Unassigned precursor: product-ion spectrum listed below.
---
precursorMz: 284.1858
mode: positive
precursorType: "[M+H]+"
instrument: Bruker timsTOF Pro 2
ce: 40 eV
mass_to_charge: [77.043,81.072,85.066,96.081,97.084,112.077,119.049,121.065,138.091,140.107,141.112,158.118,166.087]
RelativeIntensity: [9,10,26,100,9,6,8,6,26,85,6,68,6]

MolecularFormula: C15H25NO4. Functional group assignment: carboxylic acid, amide, piperidine. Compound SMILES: O=C(O)CCC1CCCN(C(=O)CC2CCCCO2)C1.
